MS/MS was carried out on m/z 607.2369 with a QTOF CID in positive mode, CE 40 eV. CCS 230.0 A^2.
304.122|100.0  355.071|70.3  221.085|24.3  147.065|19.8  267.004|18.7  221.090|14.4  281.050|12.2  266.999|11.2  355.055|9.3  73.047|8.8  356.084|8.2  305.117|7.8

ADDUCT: [2M+H]+
FORMULA: C14H17N5OS
SMILES: CCn1cnnc1C1CN(Cc2cc(C#N)cs2)CCO1
